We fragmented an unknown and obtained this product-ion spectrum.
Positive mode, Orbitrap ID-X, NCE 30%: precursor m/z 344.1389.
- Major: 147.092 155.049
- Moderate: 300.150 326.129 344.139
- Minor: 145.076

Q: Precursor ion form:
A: [M+H]+
Q: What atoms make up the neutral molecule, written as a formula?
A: C21H17N3O2
Q: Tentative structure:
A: Cc1nc2cccc(C)n2c(=O)c1NC(=O)c1ccc2ccccc2c1
